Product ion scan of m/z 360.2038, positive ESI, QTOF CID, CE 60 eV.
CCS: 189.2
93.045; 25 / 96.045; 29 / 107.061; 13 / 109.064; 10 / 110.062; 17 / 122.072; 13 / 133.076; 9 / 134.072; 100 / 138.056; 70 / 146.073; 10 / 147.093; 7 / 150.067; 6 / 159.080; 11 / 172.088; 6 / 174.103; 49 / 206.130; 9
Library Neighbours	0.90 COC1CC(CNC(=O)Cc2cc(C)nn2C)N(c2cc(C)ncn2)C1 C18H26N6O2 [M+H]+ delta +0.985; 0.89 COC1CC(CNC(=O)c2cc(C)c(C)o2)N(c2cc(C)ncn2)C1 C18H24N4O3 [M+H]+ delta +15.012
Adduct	[M+H]+
Neutral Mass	359.1957
Candidate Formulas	C15H26FN5O4 (-1.0 ppm), C18H25N5O3 (+2.2 ppm), C14H29F3N3O2P (+4.4 ppm), C18H28ClF2N3 (+7.1 ppm); 39 CHNOPSFCl formulas within 10 ppm
Formula	C18H25N5O3
Fragments	174.103 C10H12N3+, 138.056 C7H8NO2+, 134.072 C7H8N3+
Groups	amide, methoxy, pyrrolidine, pyrimidine
Smiles	CCc1nc(C(=O)NCC2CC(OC)CN2c2cc(C)ncn2)c(C)o1
